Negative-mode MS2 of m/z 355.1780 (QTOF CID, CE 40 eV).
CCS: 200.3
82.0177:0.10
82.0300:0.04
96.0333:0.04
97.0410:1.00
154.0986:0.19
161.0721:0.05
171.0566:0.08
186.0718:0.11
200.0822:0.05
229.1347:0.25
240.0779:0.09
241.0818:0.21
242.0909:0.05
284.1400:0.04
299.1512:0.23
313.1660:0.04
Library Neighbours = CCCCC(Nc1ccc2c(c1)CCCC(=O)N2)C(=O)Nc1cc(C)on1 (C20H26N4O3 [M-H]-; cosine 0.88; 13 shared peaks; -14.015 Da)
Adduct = [M-H]-
Candidate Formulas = C11H26ClFN8O2 (+0.4 ppm), C12H30ClN6O2P (-1.0 ppm), C19H24N4O3 (+1.2 ppm), C14H30FN2O5P (-6.6 ppm); 51 CHNOPSFCl formulas within 10 ppm
Formula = C19H24N4O3
Smiles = C1(=O)CCc2cc(NC(CCCC)C(=O)Nc3cc(C)on3)ccc2N1
Name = N-(5-methyl-1,2-oxazol-3-yl)-2-[(2-oxo-1,2,3,4-tetrahydroquinolin-6-yl)amino]hexanamide
